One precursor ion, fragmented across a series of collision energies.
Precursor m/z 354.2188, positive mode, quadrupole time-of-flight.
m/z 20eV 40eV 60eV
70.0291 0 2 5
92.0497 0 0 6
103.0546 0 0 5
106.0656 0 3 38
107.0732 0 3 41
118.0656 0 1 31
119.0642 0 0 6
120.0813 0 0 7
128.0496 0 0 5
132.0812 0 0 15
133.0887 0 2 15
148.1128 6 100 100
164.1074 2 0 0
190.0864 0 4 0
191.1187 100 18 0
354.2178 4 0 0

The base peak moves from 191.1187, C11H15N2O+, at the lowest energy to 148.1128, C10H14N+, at the highest.
What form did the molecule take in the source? [M+H]+. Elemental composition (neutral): C21H27N3O2. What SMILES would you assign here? Cc1cccnc1C(NC(=O)N1CCOCC1c1ccccc1)C(C)C.
